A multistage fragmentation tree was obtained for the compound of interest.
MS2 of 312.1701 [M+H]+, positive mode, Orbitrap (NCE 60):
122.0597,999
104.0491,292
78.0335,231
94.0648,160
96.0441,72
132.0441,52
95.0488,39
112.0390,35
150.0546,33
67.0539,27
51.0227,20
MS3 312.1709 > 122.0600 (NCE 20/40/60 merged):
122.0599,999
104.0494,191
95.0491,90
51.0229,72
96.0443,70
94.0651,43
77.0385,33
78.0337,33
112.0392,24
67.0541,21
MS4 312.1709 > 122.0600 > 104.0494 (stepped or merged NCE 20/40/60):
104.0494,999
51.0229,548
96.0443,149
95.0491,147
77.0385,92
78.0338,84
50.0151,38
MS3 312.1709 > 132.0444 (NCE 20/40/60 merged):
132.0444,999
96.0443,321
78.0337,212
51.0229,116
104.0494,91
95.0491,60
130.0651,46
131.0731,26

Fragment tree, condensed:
C18H22N3O2+ -(C11H14N2O)-> C7H8NO+ -(H2O)-> C7H6N+
C18H22N3O2+ -(C10H16N2O)-> C8H6NO+
Formula: C18H21N3O2
Smiles: CCOc1cccnc1C(=O)N1CCC(Cc2ccncc2)C1
